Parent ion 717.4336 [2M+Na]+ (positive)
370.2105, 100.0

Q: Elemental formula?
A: C19H29N3O3
Q: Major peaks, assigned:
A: 370.2105 C19H29N3NaO3+
Q: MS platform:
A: Bruker timsTOF Pro 2
Q: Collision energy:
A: 20 eV
Q: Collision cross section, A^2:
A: 273.7
